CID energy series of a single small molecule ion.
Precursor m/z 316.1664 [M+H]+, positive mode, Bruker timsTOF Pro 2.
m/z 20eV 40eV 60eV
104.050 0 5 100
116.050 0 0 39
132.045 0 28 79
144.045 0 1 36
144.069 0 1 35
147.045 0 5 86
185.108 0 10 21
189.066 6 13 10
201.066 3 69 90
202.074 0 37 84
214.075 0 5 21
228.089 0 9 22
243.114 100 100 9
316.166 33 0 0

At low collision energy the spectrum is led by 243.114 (C14H15N2O2+); at high energy, 104.050 (C7H6N+) takes over.
Q: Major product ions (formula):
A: 243.114 C14H15N2O2+, 228.089 C13H12N2O2+, 214.075 C12H10N2O2+, 202.074 C11H10N2O2+, 201.066 C11H9N2O2+, 189.066 C10H9N2O2+, 185.108 C12H13N2+, 144.069 C9H8N2+
Q: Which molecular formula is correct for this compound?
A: C17H21N3O3
Q: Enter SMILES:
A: c12cc(-c3c[nH]c(C(CCC)NC(=O)CC)n3)ccc1OCO2
